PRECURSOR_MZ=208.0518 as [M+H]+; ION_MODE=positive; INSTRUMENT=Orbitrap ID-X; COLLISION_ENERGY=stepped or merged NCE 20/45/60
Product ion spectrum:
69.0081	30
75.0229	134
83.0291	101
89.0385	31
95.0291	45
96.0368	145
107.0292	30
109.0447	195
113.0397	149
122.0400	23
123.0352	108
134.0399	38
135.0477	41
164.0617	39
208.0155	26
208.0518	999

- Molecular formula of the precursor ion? C9H7FN3O2+
- Annotate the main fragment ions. 164.0617 C8H7FN3+, 109.0447 C7H6F+, 96.0368 C6H5F+, 95.0291 C6H4F+, 75.0229 C6H3+
- Molecular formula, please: C9H6FN3O2
- Which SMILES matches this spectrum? O=C(O)c1cnnn1-c1cccc(F)c1
